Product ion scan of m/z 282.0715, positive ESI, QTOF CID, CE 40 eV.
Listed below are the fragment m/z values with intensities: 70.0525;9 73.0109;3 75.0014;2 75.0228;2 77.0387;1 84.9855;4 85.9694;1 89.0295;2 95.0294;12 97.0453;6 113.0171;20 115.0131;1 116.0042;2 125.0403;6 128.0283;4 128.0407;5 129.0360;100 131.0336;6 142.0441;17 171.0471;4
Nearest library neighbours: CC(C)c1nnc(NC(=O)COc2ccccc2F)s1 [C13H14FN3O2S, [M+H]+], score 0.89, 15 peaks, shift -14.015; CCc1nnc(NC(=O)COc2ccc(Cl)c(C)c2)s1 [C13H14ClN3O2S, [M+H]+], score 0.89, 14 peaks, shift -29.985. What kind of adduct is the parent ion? [M+H]+. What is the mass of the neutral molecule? 281.0634. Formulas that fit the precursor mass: C20H8FN (+0.5 ppm), C7H15F3NO5P (+0.8 ppm), C9H13F2N3O3S (-1.2 ppm), C12H12FN3O2S (+2.8 ppm), C12H7N7O2 (-6.8 ppm); 38 CHNOPSFCl formulas within 10 ppm. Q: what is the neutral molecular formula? C12H12FN3O2S. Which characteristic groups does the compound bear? amide; benzene ring; aryl fluoride. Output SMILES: CCc1nnc(NC(=O)COc2ccc(F)cc2)s1.
